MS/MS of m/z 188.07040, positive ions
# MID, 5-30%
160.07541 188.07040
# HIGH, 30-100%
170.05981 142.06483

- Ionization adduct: [M+H]+
- Which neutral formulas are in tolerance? C11H9NO2 (-1.1 ppm), C6H10ClN5 (+3.5 ppm)
- What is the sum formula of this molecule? C11H9NO2
- formula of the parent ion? C11H10NO2+
- Annotate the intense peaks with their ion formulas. 170.05981 C11H8NO+, 160.07541 C10H10NO+, 142.06483 C10H8N+
- Molecular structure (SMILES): O=C(O)Cc1cccc2cccnc12
- What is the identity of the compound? Quinolin-8-yl-acetic acid
- Instrument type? Orbitrap ID-X
- Which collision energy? NCE 20
